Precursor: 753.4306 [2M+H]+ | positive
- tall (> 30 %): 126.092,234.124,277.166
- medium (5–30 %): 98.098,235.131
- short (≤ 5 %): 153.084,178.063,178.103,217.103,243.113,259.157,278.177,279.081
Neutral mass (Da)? 376.2111
Assigned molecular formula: C19H28N4O4
Compound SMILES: CC1C(C(=O)Nc2cccc(NC(N)=O)c2)CCCN1C(=O)OC(C)(C)C
MS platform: Bruker timsTOF Pro 2
Energy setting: 60 eV
Collision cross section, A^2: 279.1
